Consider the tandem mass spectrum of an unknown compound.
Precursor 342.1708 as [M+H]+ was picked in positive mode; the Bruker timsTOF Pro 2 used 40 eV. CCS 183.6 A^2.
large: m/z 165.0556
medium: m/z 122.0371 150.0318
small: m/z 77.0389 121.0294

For [M+H]+ the neutral molecule weighs 342.1708 - 1.0073 = 341.1635.
For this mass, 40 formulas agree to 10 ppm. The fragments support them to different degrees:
C13H23N7O2S +0.4 ppm, 100%
C17H24FNO5 -1.0 ppm, 100%
C20H23NO4 +2.4 ppm, 100%
C15H24ClN5O2 +4.9 ppm, 100%
C14H24N5O3P +5.4 ppm, 100%
Result: C20H23NO4 (+2.4 ppm, RDBE 10). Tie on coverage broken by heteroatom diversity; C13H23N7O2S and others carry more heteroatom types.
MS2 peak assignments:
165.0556 C9H9O3+, loss of C11H15NO
122.0371 C7H6O2+, loss of C13H18NO2
121.0294 C7H5O2+, loss of C13H19NO2
77.0389 C6H5+, loss of C14H19NO4; phenyl
Bond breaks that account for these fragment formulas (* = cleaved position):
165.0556 *C(=O)c1cccc(OC)c1OC
77.0389 *c1ccccc1
This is 1-(2,3-dimethoxybenzoyl)-4-phenoxypiperidine (C20H23NO4): COc1cccc(C(=O)N2CCC(Oc3ccccc3)CC2)c1OC
